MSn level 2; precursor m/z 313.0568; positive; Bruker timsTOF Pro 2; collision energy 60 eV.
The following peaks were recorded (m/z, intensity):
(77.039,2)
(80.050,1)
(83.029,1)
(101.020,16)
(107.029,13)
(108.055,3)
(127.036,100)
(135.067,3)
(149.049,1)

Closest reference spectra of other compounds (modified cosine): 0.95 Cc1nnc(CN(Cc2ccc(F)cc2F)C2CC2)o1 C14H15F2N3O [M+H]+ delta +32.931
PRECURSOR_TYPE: [M+H]+
What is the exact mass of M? 312.0493
Formula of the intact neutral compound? C12H10F2N4O2S
Q: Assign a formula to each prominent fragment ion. 127.036 C7H5F2+; 108.055 C5H6N3+; 107.029 C7H4F+
2D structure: Cc1n[nH]c(NS(=O)(=O)Cc2ccc(F)cc2F)c1C#N
